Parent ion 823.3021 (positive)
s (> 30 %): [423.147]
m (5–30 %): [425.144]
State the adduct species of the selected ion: [2M+Na]+
Chemical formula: C20H24N4O3S
Which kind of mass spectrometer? Bruker timsTOF Pro 2
CE: 20 eV
CCS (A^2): 270.0
